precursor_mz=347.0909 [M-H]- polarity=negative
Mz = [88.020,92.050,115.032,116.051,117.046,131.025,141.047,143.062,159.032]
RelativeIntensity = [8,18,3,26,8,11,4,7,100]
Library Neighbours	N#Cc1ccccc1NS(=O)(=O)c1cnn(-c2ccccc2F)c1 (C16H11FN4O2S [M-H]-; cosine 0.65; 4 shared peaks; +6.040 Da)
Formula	C17H12N6O3
Fragments	159.032 C7H3N4O-; 143.062 C9H7N2-; 141.047 C9H5N2-
Smiles	c1cc(NC(=O)c2cc(C(=O)O)nn2-c2ccccc2)cc2nn[nH]c12
Name	5-[(1H-1,2,3-benzotriazol-5-yl)carbamoyl]-1-phenyl-1H-pyrazole-3-carboxylic acid
Instrument	Bruker timsTOF Pro 2
Collision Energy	60 eV
Ccs	183.1
